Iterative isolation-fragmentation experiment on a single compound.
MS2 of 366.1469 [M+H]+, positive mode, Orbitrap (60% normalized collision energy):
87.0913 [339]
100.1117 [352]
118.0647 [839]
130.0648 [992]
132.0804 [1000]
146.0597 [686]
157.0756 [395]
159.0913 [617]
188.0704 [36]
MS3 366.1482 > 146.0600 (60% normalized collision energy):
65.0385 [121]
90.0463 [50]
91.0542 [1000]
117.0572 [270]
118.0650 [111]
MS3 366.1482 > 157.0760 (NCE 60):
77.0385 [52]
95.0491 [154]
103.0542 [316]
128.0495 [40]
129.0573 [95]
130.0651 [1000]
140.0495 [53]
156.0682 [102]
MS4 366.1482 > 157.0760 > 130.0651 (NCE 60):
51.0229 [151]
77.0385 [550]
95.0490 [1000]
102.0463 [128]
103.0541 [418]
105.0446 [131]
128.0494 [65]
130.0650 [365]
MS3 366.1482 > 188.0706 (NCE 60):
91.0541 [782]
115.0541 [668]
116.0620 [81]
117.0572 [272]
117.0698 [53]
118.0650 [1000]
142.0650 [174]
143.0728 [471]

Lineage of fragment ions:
C17H24N3O4S+ -(C7H15NO4S)-> C10H9N2+ -(CHN)-> C9H8N+
C17H24N3O4S+ -(C6H14N2O2S)-> C11H10NO2+
{"formula": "C17H23N3O4S", "smiles": "CC1CCN(S(=O)(=O)NC(Cc2c[nH]c3ccccc23)C(=O)O)CC1"}
